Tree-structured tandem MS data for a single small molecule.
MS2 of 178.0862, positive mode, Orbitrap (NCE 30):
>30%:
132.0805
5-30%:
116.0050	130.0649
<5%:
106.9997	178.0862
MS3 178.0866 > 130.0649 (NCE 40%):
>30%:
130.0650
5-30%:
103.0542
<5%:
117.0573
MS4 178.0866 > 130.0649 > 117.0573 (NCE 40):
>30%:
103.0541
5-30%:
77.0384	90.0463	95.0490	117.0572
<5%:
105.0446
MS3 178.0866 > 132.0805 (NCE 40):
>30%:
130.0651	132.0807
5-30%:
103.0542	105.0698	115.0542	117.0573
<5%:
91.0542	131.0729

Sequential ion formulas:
C10H12NO2+ -(CH4O2)-> C9H8N+ -(CH)-> C8H7N+
C10H12NO2+ -(CH2O2)-> C9H10N+
What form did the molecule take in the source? [M+H]+
Molecular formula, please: C10H11NO2
Resolved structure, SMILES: c1cccc2c1CC(C(=O)O)NC2
